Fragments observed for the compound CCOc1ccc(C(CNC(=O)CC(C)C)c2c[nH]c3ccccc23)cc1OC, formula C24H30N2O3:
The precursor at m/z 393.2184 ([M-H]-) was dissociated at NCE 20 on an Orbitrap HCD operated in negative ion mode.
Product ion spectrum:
Mass	I	assignment
100.076	7	C5H10NO-
250.085	18	C16H12NO2-
393.216	100	C24H29N2O3-
